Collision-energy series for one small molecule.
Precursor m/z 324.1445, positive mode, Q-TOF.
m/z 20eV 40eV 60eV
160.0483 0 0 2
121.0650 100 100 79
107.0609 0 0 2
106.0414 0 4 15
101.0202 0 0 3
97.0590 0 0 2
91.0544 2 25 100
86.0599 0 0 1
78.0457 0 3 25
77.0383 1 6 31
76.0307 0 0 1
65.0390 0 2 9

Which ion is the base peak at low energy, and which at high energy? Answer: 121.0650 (C8H9O+) and 91.0544 (C7H7+), respectively.
Adduct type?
[M+H]+
Formula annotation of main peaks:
121.0650 C8H9O+; 106.0414 C7H6O+; 91.0544 C7H7+; 78.0457 C6H6+; 77.0383 C6H5+
Deduce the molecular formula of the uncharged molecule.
C16H21NO6
Tentative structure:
O1CCN(C(=O)C(C)OCc2cccc(OC)c2)C(C(=O)O)C1
